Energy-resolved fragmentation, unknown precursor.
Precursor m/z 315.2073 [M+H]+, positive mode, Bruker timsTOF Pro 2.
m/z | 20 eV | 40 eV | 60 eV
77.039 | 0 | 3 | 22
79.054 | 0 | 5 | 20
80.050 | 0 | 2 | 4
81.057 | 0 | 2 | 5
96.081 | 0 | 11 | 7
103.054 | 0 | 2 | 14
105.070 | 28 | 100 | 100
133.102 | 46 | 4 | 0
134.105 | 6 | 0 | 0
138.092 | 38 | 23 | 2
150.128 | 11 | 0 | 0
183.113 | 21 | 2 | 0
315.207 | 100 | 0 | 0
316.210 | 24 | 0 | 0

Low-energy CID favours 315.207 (C19H27N2O2+), whereas high-energy CID favours 105.070 (C8H9+).
1. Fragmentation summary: 183.113 C9H15N2O2+, 150.128 C10H16N+, 138.092 C8H12NO+, 133.102 C10H13+, 105.070 C8H9+, 103.054 C8H7+, 96.081 C6H10N+, 79.054 C6H7+
2. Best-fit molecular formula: C19H26N2O2
3. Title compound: 2-(3,5-dimethyl-1,2-oxazol-4-yl)-N-[1-(2-methylphenyl)propan-2-yl]butanamide
4. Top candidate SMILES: CCC(C(=O)NC(C)Cc1ccccc1C)c1c(C)noc1C
